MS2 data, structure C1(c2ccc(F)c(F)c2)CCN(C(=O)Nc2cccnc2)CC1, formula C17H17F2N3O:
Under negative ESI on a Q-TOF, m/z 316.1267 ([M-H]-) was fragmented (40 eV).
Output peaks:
#1 80.0502: 5
#2 91.0297: 3
#3 93.0149: 5
#4 93.0454: 16
#5 113.0208: 62
#6 119.0251: 100
#7 127.0369: 7
#8 139.0353: 7
#9 141.0522: 12
#10 165.0526: 21
#11 167.0671: 37
#12 174.0730: 3
#13 177.0513: 2
#14 190.0467: 3
#15 194.0788: 43
#16 196.0940: 6
#17 316.1256: 3
